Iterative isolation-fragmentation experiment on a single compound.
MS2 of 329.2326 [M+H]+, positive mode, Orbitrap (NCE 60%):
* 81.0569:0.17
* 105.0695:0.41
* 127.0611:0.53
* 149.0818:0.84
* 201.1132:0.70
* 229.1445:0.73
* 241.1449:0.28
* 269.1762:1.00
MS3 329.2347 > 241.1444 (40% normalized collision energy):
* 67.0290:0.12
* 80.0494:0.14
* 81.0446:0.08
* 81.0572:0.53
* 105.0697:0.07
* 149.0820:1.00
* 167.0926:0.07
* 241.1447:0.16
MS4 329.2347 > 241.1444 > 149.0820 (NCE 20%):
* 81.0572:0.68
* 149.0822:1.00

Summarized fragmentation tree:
C19H29N4O+ -(C5H12O)-> C14H17N4+ -(C7H8)-> C7H9N4+
{"formula": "C19H28N4O", "smiles": "CCn1c(Cc2ccccc2C)nnc1N1CCCC(C)(OC)C1"}
